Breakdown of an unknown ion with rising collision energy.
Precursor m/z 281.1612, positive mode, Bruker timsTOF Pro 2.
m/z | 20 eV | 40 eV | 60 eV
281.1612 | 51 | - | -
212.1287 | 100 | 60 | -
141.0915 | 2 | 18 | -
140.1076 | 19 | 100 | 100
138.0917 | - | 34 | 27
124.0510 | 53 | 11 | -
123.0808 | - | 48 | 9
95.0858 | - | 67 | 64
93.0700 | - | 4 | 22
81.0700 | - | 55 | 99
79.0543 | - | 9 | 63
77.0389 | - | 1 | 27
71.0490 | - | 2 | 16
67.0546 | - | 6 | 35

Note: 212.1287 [C11H18NO3+] is the top peak at low CE, replaced by 140.1076 [C8H14NO+] once the energy is high.
Question: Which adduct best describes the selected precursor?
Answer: [M+H]+
Question: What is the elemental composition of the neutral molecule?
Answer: C13H20N4O3
Question: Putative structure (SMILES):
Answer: O=C(O)CCC1CCCCN1C(=O)CCn1cncn1
